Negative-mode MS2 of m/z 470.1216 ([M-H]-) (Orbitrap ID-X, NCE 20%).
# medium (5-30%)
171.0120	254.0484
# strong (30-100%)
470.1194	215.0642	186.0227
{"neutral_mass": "471.1286", "formula": "C23H25N3O4S2", "smiles": "C(CCNS(=O)(=O)c1ccc(OC)cc1)C(=O)Nc1ccc(Sc2ccc(N)cc2)cc1", "name": "BI-6C9"}
